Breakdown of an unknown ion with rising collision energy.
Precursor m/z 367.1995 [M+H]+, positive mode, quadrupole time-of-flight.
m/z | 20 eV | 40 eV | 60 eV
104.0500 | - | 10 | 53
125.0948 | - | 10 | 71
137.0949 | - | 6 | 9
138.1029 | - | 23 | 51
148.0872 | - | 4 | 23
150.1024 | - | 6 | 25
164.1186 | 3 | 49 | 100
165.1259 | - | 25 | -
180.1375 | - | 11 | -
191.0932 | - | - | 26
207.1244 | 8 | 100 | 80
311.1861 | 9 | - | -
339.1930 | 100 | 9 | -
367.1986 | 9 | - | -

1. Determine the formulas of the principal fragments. 207.1244 C10H15N4O+; 191.0932 C9H11N4O+; 164.1186 C9H14N3+; 150.1024 C8H12N3+; 148.0872 C8H10N3+; 138.1029 C7H12N3+
2. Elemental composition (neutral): C18H22N8O
3. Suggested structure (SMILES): CC(C)c1nnc2n1CC(NC(=O)Cn1nnc(-c3ccccc3)n1)CC2
